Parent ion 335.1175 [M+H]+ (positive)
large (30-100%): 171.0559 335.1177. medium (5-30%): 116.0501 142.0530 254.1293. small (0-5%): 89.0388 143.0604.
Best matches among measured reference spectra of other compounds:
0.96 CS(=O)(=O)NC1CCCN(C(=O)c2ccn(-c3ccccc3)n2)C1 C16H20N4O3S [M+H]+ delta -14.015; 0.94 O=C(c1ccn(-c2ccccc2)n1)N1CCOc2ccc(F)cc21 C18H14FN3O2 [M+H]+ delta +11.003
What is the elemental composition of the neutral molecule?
C15H18N4O3S
Neutral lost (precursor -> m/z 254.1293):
H3NO2S
Functional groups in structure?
amide; sulfonamide; benzene ring; piperidine; pyrazole
Which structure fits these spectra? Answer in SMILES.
NS(=O)(=O)C1CCCN(C(=O)c2ccn(-c3ccccc3)n2)C1
Instrument:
Bruker timsTOF Pro 2
Energy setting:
stepped 20/40/60 eV
CCS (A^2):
173.7
